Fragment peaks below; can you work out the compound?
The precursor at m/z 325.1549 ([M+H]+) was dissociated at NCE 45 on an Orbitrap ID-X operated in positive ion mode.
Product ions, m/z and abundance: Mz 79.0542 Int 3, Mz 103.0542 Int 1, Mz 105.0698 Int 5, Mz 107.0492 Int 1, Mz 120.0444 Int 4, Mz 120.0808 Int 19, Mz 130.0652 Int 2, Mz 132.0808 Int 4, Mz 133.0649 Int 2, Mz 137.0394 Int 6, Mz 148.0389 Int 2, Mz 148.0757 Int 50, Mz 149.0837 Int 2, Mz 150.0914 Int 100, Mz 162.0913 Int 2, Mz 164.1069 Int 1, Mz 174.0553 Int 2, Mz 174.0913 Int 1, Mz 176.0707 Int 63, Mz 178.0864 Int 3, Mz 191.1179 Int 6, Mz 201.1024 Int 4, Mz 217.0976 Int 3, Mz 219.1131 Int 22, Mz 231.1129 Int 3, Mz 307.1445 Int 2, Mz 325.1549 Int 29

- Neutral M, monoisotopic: 324.1474
- For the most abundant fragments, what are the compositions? 219.1131 C12H15N2O2+, 191.1179 C11H15N2O+, 176.0707 C10H10NO2+, 150.0914 C9H12NO+, 148.0757 C9H10NO+, 132.0808 C9H10N+, 120.0808 C8H10N+, 105.0698 C8H9+
- Annotate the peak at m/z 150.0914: C9H12NO+
- Neutral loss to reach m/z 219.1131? C7H6O
- Identify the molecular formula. C19H20N2O3
- Detected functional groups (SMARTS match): amide, benzene ring, pyridine
- Can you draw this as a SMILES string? O=C(c1cc(=O)[nH]c2c1CCCC2)N1CCOc2ccccc2C1
